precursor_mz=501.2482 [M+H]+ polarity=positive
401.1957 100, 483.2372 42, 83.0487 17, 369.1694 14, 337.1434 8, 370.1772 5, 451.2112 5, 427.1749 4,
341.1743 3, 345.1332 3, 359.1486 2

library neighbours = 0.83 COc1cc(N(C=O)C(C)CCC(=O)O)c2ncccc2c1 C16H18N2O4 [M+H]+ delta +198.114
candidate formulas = C28H36O8 (-0.2 ppm), C19H30F2N10O4 (-2.1 ppm), C25H28N10O2 (+2.5 ppm), C29H37FO4S (+2.5 ppm); 116 CHNOPSFCl formulas within 5 ppm
formula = C28H36O8
precursor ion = C28H37O8+
fragments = 483.2372 C28H35O7+, 451.2112 C27H31O6+, 427.1749 C24H27O7+, 401.1957 C23H29O6+, 370.1772 C22H26O5+, 369.1694 C22H25O5+, 337.1434 C21H21O4+, 83.0487 C5H7O+
smiles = CC=C(C)C(=O)Oc1c(OC)c(OC)cc2c1-c1c(cc(OC)c(OC)c1OC)CC(C)(O)C(C)C2
main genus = Schisandra
instrument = Orbitrap ID-X
collision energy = NCE 15
